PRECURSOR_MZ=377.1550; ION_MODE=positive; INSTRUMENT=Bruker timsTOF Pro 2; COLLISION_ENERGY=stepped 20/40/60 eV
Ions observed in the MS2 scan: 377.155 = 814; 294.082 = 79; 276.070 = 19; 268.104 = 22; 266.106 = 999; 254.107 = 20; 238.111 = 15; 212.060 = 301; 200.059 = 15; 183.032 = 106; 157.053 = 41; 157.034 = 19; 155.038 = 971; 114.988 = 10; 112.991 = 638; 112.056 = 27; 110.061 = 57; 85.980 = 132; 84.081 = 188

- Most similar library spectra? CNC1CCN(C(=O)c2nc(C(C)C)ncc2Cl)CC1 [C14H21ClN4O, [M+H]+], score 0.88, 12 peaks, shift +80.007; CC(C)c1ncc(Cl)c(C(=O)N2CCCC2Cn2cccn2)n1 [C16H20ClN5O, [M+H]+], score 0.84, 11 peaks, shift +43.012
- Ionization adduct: [M+H]+
- Uncharged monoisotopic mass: 376.1466
- Formula: C19H22ClFN4O
- Which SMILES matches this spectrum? N(c1ccc(F)cc1)C1CCN(C(=O)c2nc(C(C)C)ncc2Cl)CC1
